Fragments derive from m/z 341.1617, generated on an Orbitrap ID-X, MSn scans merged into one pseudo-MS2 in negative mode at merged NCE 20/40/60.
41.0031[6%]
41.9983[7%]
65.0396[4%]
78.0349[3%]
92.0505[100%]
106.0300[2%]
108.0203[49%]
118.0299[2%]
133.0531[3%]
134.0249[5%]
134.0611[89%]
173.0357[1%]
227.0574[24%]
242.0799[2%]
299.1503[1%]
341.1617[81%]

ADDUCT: [M-H]-
CANDIDATE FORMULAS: C18H22N4O3 (-0.6 ppm), C9H24FN8O3P (-1.0 ppm), C15H31FO3S2 (-2.6 ppm); 24 CHNOPSFCl formulas within 5 ppm
FORMULA: C18H22N4O3
SMILES: CC(=O)Nc1ccc(C(=O)Nc2cnn(CC3CCOCC3)c2)cc1
